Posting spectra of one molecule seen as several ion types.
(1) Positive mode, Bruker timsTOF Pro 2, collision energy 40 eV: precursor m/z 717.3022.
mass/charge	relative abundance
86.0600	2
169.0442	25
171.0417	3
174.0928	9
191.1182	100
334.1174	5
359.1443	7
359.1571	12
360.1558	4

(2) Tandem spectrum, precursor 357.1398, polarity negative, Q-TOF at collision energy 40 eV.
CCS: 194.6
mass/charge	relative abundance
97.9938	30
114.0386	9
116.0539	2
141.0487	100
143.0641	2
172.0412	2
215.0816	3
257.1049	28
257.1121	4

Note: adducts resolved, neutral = 358.1475 from 717.3022 as [2M+H]+, 358.1471 from 357.1398 as [M-H]-.
Question: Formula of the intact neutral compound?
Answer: C18H22N4O2S
Question: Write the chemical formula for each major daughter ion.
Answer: from the [2M+H]+ precursor, 191.1182 C11H15N2O+, 174.0928 C11H12NO+, 169.0442 C7H9N2OS+
Question: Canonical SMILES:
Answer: CCCc1cnc(NC(=O)N2CCNC(=O)CC2c2ccccc2)s1
